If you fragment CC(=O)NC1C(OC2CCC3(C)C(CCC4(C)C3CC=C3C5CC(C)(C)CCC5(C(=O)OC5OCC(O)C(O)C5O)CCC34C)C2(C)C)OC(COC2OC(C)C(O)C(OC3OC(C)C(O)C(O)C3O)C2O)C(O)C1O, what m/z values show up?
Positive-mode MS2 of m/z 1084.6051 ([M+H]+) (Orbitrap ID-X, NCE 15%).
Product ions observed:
strong (>30%): 204.0870 [C8H14NO5+] 336.1294 354.1400
medium (5-30%): 168.0658 222.0977 350.1450 482.1874 [C19H32NO13+]
weak (<5%): 138.0552 186.0766 368.1563 500.1978
